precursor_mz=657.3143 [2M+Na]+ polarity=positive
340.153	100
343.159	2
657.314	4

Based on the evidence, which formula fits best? C18H23NO4
Instrument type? Bruker timsTOF Pro 2
Collision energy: 20/40/60 eV combined
CCS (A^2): 251.6
